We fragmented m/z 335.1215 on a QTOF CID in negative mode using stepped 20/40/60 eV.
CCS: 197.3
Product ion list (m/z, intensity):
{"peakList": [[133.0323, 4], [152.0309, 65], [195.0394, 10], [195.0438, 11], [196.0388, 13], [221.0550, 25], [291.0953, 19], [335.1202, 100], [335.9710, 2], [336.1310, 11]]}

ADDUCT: [M-H]-
NEUTRAL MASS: 336.1285
CANDIDATE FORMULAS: C17H18F2N2O3 (+0.7 ppm), C10H23F2N2O6P (+7.7 ppm), C16H26Cl2O3 (+8.6 ppm), C12H24F4N2S2 (-8.7 ppm); 63 CHNOPSFCl formulas within 10 ppm
FORMULA: C17H18F2N2O3
FRAGMENTS: 291.0953 C15H13F2N2O2-, 221.0550 C11H7F2N2O-, 152.0309 C8H4F2N-
RDBE: 9
SMILES: c1(F)c(F)ccc2[nH]c(C(=O)NC3CC(O)C34CCOCC4)cc12
